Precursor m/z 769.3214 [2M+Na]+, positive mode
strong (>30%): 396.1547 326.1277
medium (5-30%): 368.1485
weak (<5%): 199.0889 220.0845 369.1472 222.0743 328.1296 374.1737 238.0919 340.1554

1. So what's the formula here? C20H19N7O
2. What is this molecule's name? 5-methyl-1-(4-methylphenyl)-N-[phenyl(1H-1,2,3,4-tetrazol-5-yl)methyl]-1H-pyrazole-3-carboxamide
3. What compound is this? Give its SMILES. Cc1ccc(-n2nc(C(=O)NC(c3ccccc3)c3nnn[nH]3)cc2C)cc1
4. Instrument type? Bruker timsTOF Pro 2
5. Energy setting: stepped 20/40/60 eV
6. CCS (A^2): 284.6
